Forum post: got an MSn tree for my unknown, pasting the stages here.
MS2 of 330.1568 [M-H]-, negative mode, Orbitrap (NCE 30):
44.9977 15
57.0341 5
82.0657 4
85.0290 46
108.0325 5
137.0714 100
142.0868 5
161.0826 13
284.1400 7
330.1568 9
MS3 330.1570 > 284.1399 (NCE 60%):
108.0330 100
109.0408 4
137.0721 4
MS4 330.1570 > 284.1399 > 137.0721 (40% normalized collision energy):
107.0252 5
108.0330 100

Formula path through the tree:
C16H20N5O3- -(H2N2O)-> C16H18N3O2- -(C9H9NO)-> C7H9N2O-
Question: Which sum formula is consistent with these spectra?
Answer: C16H21N5O3
Question: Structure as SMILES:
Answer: Cc1nn(C)c2ncc(NC(=O)N3CCOC4(CCOC4)C3)cc12
